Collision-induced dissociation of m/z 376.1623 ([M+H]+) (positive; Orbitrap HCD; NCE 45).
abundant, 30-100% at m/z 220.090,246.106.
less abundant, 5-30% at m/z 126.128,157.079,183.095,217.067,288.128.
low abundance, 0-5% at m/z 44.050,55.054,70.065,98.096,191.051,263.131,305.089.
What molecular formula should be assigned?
C18H25N5S2
What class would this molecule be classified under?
Organoheterocyclic compounds > Diazinanes > Piperazines
Assigned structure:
CCCc1cc2c(N3CCN(C4=NCC(C)(C)S4)CC3)ncnc2s1
